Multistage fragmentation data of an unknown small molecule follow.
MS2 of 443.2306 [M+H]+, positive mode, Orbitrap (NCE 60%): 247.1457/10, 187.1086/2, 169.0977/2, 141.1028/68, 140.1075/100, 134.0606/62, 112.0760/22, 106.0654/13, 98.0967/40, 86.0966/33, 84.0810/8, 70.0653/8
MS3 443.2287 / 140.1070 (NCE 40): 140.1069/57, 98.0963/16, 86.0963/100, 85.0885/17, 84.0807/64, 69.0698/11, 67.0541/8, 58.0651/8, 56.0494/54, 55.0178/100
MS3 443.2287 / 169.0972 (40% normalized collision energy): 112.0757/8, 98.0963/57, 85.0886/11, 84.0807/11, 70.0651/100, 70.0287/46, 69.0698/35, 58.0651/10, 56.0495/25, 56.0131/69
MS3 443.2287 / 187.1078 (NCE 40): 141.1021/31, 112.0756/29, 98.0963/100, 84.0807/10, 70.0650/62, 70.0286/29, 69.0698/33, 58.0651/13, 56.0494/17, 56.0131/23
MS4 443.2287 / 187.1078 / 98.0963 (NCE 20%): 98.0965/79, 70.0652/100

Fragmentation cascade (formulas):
C23H31N4O5+, minus C15H17N3O4 gives C8H14NO+
C23H31N4O5+, minus C15H18N2O3 gives C8H13N2O2+
1. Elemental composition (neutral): C23H30N4O5
2. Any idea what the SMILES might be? CCC1(CC)NC(=O)N(CC(=O)N2CC(C(=O)N3CCCCC3)Oc3ccccc32)C1=O
